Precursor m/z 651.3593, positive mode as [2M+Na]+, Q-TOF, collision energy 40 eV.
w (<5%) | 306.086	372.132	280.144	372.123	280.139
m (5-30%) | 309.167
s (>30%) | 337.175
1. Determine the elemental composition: C16H22N6O
2. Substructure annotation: urea, benzene ring, pyrrolidine
3. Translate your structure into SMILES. C(=O)(NCc1nnn(C)n1)N1CCCC1c1c(C)cccc1C
